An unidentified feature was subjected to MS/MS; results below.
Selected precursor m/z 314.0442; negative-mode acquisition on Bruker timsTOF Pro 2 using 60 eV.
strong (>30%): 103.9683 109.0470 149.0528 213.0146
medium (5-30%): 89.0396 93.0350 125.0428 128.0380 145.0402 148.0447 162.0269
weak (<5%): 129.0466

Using [M-H]-, the arithmetic 314.0442 + 1.0073 gives 315.0515 Da for M.
Taking C12H14FN3O2S2 from the 70 candidates at 10 ppm (+1.0 ppm error, RDBE 7).
Observed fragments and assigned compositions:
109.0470 C7H6F-, loss of C5H7N3O2S2
89.0396 C7H5-, loss of C5H8FN3O2S2
Which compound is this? 2-fluoro-4-methyl-N-[5-(propan-2-yl)-1,3,4-thiadiazol-2-yl]benzene-1-sulfonamide, C12H14FN3O2S2, SMILES Cc1ccc(S(=O)(=O)Nc2nnc(C(C)C)s2)c(F)c1.
